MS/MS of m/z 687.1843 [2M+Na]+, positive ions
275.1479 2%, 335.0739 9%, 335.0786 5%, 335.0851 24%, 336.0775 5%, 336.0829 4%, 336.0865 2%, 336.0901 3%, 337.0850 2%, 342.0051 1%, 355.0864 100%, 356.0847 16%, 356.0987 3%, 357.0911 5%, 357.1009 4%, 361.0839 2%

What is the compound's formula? C17H14F2N2O3
Note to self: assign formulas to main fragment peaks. 355.0864 C17H14F2N2NaO3+
Sum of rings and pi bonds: 11
MS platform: Bruker timsTOF Pro 2
Energy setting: 40 eV
Collision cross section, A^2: 247.8
